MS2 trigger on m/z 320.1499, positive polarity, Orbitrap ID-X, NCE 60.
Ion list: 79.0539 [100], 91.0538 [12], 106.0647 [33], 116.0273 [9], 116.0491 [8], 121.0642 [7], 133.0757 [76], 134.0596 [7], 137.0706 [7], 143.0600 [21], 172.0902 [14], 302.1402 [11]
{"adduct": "[M+H]+", "neutral_mass": "319.1433", "precursor_ion": "C18H18N5O+", "fragments": "302.1402 C18H16N5+; 143.0600 C9H7N2+; 133.0757 C8H9N2+; 116.0491 C8H6N+; 79.0539 C6H7+", "neutral_losses": "H2O (water) to 302.1402", "formula": "C18H17N5O", "rdbe": "13", "groups": "amide, benzene ring, pyrazole, pyrimidine", "smiles": "c1c(NC(=O)c2ncnc3c2CCCC3)cccc1-c1ccn[nH]1"}
